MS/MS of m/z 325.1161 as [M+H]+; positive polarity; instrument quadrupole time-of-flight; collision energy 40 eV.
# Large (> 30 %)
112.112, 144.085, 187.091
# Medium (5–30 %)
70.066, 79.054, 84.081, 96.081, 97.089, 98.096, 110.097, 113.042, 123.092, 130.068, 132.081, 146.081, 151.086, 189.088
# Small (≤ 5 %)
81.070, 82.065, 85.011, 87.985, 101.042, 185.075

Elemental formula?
C14H20N4OS2
Annotated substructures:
tertiary amine, thioether, piperidine, thiazole
Output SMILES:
c1(C)nc(C)sc1-c1nnc(SCC2CCCN(C)C2)o1
